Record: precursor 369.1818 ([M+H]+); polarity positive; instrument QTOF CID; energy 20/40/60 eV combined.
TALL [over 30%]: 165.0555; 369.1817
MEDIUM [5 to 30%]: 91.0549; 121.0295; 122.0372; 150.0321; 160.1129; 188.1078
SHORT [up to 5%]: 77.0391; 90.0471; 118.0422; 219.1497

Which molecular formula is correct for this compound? C21H24N2O4. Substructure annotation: amide; methoxy; benzene ring; pyrrolidine. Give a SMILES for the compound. c1(C(=O)NCc2ccc(C(=O)N3CCCC3)cc2)cccc(OC)c1OC.
